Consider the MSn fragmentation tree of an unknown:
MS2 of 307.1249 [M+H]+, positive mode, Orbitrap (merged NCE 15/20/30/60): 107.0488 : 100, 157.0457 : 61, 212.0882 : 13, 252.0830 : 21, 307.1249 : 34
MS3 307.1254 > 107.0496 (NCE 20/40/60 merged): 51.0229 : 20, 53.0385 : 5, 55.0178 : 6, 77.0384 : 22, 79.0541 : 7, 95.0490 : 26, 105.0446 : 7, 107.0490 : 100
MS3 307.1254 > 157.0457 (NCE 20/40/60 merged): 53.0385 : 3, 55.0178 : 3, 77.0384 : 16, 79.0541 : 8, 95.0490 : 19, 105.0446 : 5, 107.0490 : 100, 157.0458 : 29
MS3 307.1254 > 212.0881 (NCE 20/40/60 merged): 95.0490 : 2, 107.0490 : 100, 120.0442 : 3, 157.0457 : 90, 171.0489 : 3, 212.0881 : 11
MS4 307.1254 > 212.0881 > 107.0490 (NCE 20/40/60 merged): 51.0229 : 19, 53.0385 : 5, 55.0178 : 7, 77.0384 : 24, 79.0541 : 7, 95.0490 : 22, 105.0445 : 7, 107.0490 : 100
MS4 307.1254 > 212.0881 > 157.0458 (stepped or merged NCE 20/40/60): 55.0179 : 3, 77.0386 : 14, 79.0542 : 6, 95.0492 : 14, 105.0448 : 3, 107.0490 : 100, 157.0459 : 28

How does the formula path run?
C16H17F2N2O2+ -(C9H10F2N2O)-> C7H7O+
C16H17F2N2O2+ -(C8H10N2O)-> C8H7F2O+
C16H17F2N2O2+ -(C5H5NO)-> C11H12F2NO+ -(C4H5F2N)-> C7H7O+
C16H17F2N2O2+ -(C5H5NO)-> C11H12F2NO+ -(C3H5N)-> C8H7F2O+
Elemental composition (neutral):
C16H16F2N2O2
In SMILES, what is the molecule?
FC(F)Oc1ccc(CN2CC(Oc3ccncc3)C2)cc1
